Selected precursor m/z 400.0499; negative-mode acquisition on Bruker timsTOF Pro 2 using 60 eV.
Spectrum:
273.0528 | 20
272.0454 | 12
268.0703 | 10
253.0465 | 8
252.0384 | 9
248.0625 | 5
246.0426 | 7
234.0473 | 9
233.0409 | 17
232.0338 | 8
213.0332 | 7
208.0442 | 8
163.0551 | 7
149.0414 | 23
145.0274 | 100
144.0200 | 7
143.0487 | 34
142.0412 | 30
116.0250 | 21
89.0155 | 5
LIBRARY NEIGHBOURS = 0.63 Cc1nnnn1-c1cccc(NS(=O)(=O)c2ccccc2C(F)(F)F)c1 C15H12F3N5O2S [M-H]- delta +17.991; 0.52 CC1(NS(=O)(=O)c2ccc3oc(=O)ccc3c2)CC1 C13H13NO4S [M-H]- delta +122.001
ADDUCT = [M-H]-
FORMULA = C15H11F4N5O2S
FRAGMENTS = 145.0274 C7H4F3-, 142.0412 C8H4N3-
SMILES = Cc1nnnn1-c1ccc(F)c(NS(=O)(=O)c2ccccc2C(F)(F)F)c1
